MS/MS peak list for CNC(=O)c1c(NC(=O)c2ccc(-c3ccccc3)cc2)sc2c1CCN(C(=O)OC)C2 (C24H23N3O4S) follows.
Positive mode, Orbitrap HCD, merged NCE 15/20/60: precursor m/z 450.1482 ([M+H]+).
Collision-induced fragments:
above 30% of base peak | 181.0647 [C13H9O+],419.1059 [C23H19N2O4S+]
5-30% | 153.0697 [C12H9+]
below 5% | 152.0620 [C12H8+]
